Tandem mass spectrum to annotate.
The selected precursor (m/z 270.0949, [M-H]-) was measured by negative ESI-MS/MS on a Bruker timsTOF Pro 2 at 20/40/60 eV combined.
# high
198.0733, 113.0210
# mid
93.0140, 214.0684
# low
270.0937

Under [M-H]-, neutral M equals 270.0949 + 1.0073 = 271.1022 Da.
Mass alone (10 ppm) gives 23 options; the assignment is C13H15F2NO3, error +0.7 ppm, RDBE 6.
Identify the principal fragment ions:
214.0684 C10H10F2NO2-, loss of C3H4O
198.0733 C10H10F2NO-, loss of C3H4O2
113.0210 C6H3F2-, loss of C7H11NO3
93.0140 C6H2F-, loss of C7H12FNO3
Bond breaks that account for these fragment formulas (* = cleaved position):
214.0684 *N(CCC(=O)O)Cc1ccc(F)c(F)c1
198.0733 *N(Cc1ccc(F)c(F)c1)C(=O)CC
113.0210 *c1ccc(F)c(F)c1
ID: CCC(=O)N(CCC(=O)O)Cc1ccc(F)c(F)c1  FORMULA: C13H15F2NO3
